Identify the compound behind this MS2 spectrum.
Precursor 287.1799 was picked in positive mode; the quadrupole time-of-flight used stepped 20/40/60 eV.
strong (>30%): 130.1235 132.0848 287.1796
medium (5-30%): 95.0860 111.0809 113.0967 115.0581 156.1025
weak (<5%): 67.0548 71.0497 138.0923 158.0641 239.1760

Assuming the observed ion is [M+H]+, M is 287.1799 - 1.0073 = 286.1726 Da.
Accurate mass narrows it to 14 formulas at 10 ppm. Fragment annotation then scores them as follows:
C9H21F3N6O -0.9 ppm, 43%
C14H26N2O2S +3.9 ppm, 100%
C11H24F2N2O4 +7.7 ppm, 38%
C7H23FN8OS +9.3 ppm, 81%
C11H22N6O3 -9.5 ppm, 62%
best_formula=C14H26N2O2S ppm_error=+3.9 rdbe=3
Candidate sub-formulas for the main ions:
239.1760 C13H23N2O2+, loss of methanethiol (CH4S)
158.0641 C7H12NOS+, loss of C7H15NO
156.1025 C8H14NO2+, loss of C6H13NS
132.0848 C6H14NS+, loss of C8H13NO2
130.1235 C7H16NO+, loss of C7H11NOS
115.0581 C6H11S+, loss of C8H16N2O2
113.0967 C7H13O+, loss of C7H14N2OS
111.0809 C7H11O+, loss of C7H16N2OS
95.0860 C7H11+, loss of C7H16N2O2S
Here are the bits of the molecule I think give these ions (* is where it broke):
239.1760 *C1CCC(NC(=O)NCCC2CCCCO2)C1
158.0641 *C(=O)NC1CCC(SC)C1
156.1025 *C(=O)NCCC1CCCCO1
132.0848 *NC1CCC(SC)C1
We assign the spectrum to 3-[3-(methylsulfanyl)cyclopentyl]-1-[2-(oxan-2-yl)ethyl]urea, formula C14H26N2O2S, SMILES N(C(=O)NCCC1CCCCO1)C1CCC(SC)C1.
